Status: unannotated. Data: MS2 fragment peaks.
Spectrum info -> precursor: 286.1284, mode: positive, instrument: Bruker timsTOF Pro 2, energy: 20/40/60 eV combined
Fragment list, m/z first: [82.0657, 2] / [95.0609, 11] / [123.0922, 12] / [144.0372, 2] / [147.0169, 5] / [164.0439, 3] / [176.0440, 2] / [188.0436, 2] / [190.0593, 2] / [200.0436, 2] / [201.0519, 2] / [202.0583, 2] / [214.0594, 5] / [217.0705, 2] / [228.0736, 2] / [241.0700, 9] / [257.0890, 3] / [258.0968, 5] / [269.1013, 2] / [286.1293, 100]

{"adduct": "[M+H]+", "formula": "C12H14F3N5", "smiles": "CCn1nc(C)c(Nc2nccc(C(F)(F)F)n2)c1C", "name": "N-(1-ethyl-3,5-dimethyl-1H-pyrazol-4-yl)-4-(trifluoromethyl)pyrimidin-2-amine"}
